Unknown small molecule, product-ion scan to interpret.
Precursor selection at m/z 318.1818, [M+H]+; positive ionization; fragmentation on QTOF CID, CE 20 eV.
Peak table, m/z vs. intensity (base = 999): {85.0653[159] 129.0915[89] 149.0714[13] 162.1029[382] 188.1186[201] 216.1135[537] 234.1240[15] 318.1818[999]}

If [M+H]+ is correct, the neutral compound is 318.1818 - 1.0073 = 317.1745 Da.
Note: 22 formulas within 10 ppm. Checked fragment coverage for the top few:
C17H23N3O3 +1.8 ppm, 100%
C15H28NO4P -3.4 ppm, 100%
C16H28ClNO3 -3.9 ppm, 100%
C13H27F3NO2P +4.3 ppm, 100%
C10H20FN9O2 +6.7 ppm, 100%
Equal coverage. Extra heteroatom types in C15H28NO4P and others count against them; C17H23N3O3 stands (+1.8 ppm, RDBE 8).
Explaining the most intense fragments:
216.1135 C12H14N3O+, loss of C5H10O2
188.1186 C11H14N3+, loss of C6H10O3
162.1029 C9H12N3+, loss of C8H12O3
129.0915 C7H13O2+, loss of C10H11N3O
85.0653 C5H9O+, loss of C12H15N3O2
Substructure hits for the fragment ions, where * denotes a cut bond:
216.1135 *C(C)C(=O)N(C)c1nc2ccccc2n1C
162.1029 *N(C)c1nc2ccccc2n1C
129.0915 *C(C)OCC1CCCO1
85.0653 *CC1CCCO1
So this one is N-methyl-N-(1-methyl-1H-1,3-benzodiazol-2-yl)-2-[(oxolan-2-yl)methoxy]propanamide, C17H23N3O3, with SMILES CC(OCC1CCCO1)C(=O)N(C)c1nc2ccccc2n1C.
